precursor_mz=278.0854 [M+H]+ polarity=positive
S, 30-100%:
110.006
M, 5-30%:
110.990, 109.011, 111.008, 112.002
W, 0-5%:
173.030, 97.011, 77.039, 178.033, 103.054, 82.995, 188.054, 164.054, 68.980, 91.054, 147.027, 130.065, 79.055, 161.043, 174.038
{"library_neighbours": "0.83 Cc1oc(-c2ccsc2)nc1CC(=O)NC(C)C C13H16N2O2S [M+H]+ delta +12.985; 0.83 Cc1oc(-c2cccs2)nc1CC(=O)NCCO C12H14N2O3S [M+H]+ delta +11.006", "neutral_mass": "277.0773", "candidate_formulas": "C14H15NO3S (+3.1 ppm), C12H12FN5S (-5.9 ppm), C15H8FN5 (+6.3 ppm), C8H16N5O2PS (+6.8 ppm); 29 CHNOPSFCl formulas within 10 ppm", "formula": "C14H15NO3S", "fragments": "178.033 C9H8NOS+; 82.995 C4H3S+", "rdbe": "8", "smiles": "C=C(C)COC(=O)Cc1nc(-c2cccs2)oc1C", "name": "2-methylprop-2-en-1-yl 2-[5-methyl-2-(thiophen-2-yl)-1,3-oxazol-4-yl]acetate", "instrument": "Bruker timsTOF Pro 2", "collision_energy": "60 eV", "ccs": "165.2"}
